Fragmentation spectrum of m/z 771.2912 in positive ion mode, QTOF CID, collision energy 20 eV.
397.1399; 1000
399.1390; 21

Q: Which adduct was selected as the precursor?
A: [2M+Na]+
Q: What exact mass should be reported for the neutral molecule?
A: 374.1491
Q: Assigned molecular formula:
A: C20H18N6O2
Q: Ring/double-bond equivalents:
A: 15
